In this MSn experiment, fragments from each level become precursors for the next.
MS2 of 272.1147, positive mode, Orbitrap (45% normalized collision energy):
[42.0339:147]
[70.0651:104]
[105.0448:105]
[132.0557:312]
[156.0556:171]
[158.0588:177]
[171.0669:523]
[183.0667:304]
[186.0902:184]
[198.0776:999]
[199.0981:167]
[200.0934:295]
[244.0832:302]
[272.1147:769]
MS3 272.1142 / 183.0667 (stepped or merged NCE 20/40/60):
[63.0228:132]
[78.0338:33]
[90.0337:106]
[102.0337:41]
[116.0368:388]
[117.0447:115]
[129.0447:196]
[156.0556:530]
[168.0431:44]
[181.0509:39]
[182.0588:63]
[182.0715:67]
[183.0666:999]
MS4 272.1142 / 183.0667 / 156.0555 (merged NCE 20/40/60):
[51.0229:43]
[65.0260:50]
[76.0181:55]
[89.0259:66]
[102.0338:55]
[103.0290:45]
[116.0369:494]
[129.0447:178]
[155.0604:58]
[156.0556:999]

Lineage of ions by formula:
C13H14N5O2+, minus C3H7NO2 gives C10H7N4+, minus CHN gives C9H6N3+
Give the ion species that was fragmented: [M+H]+
So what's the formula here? C13H13N5O2
Name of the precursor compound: 7-(1-ethyl-5-methyl-1H-pyrazol-4-yl)pyrazolo[1,5-a]pyrimidine-2-carboxylic acid
Structure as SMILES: n1cc(-c2ccnc3cc(C(=O)O)nn23)c(C)n1CC
